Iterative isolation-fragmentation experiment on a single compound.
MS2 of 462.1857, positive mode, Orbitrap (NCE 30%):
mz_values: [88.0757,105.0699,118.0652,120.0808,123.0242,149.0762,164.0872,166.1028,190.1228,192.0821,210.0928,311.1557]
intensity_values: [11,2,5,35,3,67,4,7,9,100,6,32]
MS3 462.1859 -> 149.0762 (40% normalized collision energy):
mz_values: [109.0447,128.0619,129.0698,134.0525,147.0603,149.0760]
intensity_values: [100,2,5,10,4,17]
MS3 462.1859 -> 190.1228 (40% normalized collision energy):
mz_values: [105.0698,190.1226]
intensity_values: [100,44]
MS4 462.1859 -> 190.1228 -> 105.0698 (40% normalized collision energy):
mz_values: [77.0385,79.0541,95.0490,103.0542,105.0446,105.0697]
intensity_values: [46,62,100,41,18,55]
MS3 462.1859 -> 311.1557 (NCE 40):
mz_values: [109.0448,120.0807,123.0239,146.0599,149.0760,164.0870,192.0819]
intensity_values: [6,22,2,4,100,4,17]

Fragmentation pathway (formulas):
C23H29FN3O4S+ -(C13H19N3O4S)-> C10H10F+
C23H29FN3O4S+ -(C4H9NO3S)-> C19H20FN2O+
1. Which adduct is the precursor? [M+H]+
2. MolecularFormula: C23H28FN3O4S
3. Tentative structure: O=C(NCc1ccccc1CS(=O)(=O)N1CCOCC1)N1CCCC1c1ccc(F)cc1
